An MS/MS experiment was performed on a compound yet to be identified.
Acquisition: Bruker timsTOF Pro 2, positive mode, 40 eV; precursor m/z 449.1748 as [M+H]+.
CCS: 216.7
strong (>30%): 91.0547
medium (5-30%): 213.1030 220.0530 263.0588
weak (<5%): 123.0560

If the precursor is [M+H]+, then M = 449.1748 - 1.0073 = 448.1675 Da.
231 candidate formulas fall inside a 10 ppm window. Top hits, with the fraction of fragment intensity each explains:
C18H25ClN10S +0.5 ppm, 100%
C20H22F2N6O4 +1.0 ppm, 100%
C25H25ClN4O2 +2.1 ppm, 100%
Spectrum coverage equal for C25H25ClN4O2 and C18H25ClN10S. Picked C25H25ClN4O2, +2.1 ppm, RDBE 15.
The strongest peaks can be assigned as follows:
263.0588 C13H12ClN2O2+, loss of C12H14N2
220.0530 C12H11ClNO+, loss of C13H15N3O
213.1030 C13H13N2O+, loss of C12H13ClN2O
123.0560 C6H7N2O+, loss of C19H19ClN2O
91.0547 C7H7+, loss of C18H19ClN4O2; benzyl/tropylium
Proposed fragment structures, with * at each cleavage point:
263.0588 *C(=O)N1CCC(c2nc3cc(Cl)ccc3o2)CC1
220.0530 *CCC(CC*)c1nc2cc(Cl)ccc2o1
213.1030 *C(=O)c1c(C)nn(Cc2ccccc2)c1C
123.0560 *C(=O)c1c(C)nn(*)c1C
Solution: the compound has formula C25H25ClN4O2 and SMILES c1ccc(Cn2nc(C)c(C(=O)N3CCC(c4nc5cc(Cl)ccc5o4)CC3)c2C)cc1.
